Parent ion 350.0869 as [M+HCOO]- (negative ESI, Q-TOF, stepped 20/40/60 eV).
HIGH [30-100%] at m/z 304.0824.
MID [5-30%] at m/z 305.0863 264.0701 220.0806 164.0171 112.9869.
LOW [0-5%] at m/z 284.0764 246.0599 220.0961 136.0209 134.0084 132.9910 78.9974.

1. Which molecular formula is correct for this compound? C13H17F2NO3S
2. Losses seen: CH2O2 (formic acid from the adduct) to 304.0824
3. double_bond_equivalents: 5
4. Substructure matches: amide; alcohol; thiophene
5. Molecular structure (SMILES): O=C(NCCC1(O)CCCOC1)c1ccsc1C(F)F
6. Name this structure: 2-(difluoromethyl)-N-[2-(3-hydroxyoxan-3-yl)ethyl]thiophene-3-carboxamide
